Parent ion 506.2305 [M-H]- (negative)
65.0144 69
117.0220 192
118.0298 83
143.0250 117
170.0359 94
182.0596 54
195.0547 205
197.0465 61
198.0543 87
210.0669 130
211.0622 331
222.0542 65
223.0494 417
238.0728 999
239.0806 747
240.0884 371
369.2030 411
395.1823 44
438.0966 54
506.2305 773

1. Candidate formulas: C16H33F4N9O3S (+2.9 ppm), C26H30FN7O3 (-3.2 ppm), C22H41ClF3NO4S (-3.8 ppm), C24H39ClFNO7 (-4.2 ppm); 117 CHNOPSFCl formulas within 5 ppm
2. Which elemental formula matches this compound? C26H30FN7O3
3. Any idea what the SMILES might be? CCN(CCO)CCCOc1ccc2c(Nc3cc(CC(=O)Nc4cccc(F)c4)[nH]n3)ncnc2c1
4. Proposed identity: barasertib-HQPA
5. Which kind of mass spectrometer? Orbitrap ID-X, MSn scans merged into one pseudo-MS2
6. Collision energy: NCE 20/40/45/60 merged
